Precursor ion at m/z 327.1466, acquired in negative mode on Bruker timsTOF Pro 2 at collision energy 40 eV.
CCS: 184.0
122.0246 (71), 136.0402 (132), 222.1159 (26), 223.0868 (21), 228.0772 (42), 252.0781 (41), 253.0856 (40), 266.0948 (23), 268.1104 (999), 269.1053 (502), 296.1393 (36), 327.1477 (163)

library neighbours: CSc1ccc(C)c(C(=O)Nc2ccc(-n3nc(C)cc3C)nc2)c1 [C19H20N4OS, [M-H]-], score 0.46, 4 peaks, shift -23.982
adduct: [M-H]-
neutral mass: 328.1535
formula: C17H20N4O3
fragments: 296.1393 C17H18N3O2-, 269.1053 C14H13N4O2-, 268.1104 C15H14N3O2-, 252.0781 C14H10N3O2-, 228.0772 C12H10N3O2-, 136.0402 C7H6NO2-, 122.0246 C6H4NO2-
smiles: O=[N+]([O-])c1ccc(CN2CCc3nc[nH]c3C23CCOCC3)cc1
